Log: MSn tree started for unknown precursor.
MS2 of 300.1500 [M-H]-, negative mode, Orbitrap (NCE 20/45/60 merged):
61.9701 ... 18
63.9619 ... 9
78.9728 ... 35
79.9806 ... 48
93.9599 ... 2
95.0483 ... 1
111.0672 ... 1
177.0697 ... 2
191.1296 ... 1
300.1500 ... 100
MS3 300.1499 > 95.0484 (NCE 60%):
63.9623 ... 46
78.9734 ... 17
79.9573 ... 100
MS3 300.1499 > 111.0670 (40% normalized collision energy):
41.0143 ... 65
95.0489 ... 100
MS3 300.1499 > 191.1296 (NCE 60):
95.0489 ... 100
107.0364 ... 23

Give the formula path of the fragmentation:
C12H22N5O2S- -(C8H17N2O2S)-> C4H5N3-
C12H22N5O2S- -(C8H15NO2S)-> C4H7N4-
C12H22N5O2S- -(C2H7NO2S)-> C10H15N4-
Q: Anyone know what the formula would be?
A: C12H23N5O2S
Q: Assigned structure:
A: CCn1c(C)nnc1CN1CCCCC1CS(N)(=O)=O
